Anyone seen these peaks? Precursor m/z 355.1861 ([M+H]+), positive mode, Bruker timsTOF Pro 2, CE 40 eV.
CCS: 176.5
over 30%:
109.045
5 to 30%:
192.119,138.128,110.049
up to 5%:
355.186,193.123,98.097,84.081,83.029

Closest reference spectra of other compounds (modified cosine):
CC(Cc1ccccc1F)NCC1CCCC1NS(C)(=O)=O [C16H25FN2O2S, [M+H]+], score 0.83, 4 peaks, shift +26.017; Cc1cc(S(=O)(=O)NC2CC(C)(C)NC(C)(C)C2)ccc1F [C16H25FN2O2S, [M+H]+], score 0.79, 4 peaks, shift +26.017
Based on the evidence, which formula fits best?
C18H27FN2O2S
Which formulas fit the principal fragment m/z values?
138.128 C9H16N+; 109.045 C7H6F+
Double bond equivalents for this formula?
6
What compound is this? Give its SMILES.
CC1CCC(C)N1C1CCCN(S(=O)(=O)Cc2ccc(F)cc2)C1
